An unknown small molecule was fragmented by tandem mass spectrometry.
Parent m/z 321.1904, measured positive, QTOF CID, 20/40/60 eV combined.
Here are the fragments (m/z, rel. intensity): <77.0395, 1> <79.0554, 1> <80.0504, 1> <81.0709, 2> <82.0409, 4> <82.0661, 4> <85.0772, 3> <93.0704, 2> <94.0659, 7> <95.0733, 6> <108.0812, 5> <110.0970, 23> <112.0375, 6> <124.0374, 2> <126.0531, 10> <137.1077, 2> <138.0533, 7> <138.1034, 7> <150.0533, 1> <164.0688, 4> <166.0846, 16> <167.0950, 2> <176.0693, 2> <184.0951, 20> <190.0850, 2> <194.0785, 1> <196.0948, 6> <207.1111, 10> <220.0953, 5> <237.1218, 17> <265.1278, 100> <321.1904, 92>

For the [M+H]+ case the neutral comes to 321.1904 - 1.0073 = 320.1831 Da.
Of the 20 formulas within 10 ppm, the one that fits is C14H23F3N4O (+2.3 ppm, RDBE 4).
Breaking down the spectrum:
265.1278 C10H16F3N4O+, loss of butene (C4H8)
196.0948 C8H13F3NO+, loss of C6H11N3
184.0951 C7H13F3NO+, loss of C7H11N3
166.0846 C7H11F3N+, loss of C7H13N3O
138.0533 C5H7F3N+, loss of C9H17N3O
126.0531 C4H7F3N+, loss of C10H17N3O
110.0970 C7H12N+, loss of C7H12F3N3O
Result: rac-[(2R,3S)-1-[(1-tert-butyl-1H-1,2,3-triazol-4-yl)methyl]-2-(trifluoromethyl)piperidin-3-yl]methanol | C14H23F3N4O | CC(C)(C)n1cc(CN2CCCC(CO)C2C(F)(F)F)nn1
Mirror-image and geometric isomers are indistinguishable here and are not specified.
